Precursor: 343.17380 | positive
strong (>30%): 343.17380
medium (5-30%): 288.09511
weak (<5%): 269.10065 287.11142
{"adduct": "[M+H]+", "neutral_mass": "342.1667", "candidate_formulas": "C14H18N10O (+0.1 ppm), C16H21F3N4O (-0.7 ppm), C9H18F4N10 (+3.9 ppm), C13H22N6O5 (+4.0 ppm); 25 CHNOPSFCl formulas within 5 ppm", "formula": "C16H21F3N4O", "precursor_ion": "C16H22F3N4O+", "fragments": "287.11142 C12H14F3N4O+", "groups": "amide; pyrazole; pyrimidine; trifluoromethyl", "smiles": "CC(C)CNC(=O)c1cc2nc(C(C)(C)C)cc(C(F)(F)F)n2n1", "instrument": "Orbitrap ID-X", "collision_energy": "NCE 20"}
